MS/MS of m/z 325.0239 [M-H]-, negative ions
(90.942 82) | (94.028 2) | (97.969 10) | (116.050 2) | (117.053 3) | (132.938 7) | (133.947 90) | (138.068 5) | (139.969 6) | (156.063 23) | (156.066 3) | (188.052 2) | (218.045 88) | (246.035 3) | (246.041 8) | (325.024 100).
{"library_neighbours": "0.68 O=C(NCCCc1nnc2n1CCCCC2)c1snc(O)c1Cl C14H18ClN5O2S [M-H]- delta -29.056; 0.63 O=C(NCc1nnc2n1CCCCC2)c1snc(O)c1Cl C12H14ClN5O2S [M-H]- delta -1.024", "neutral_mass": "326.0303", "candidate_formulas": "C11H13ClF2N2O3S (+2.5 ppm), C7H3F5N8O2 (+3.9 ppm), C10H15ClN2O6S (-8.5 ppm); 113 CHNOPSFCl formulas within 10 ppm", "formula": "C11H13ClF2N2O3S", "fragments": "156.063 C8H8F2N-; 133.947 C3HClNOS-; 132.938 C3ClNOS-; 97.969 C3NOS-", "smiles": "O=C(NCC1(O)CCC(F)(F)CC1)c1snc(O)c1Cl", "instrument": "Bruker timsTOF Pro 2", "collision_energy": "40 eV", "ccs": "172.1"}
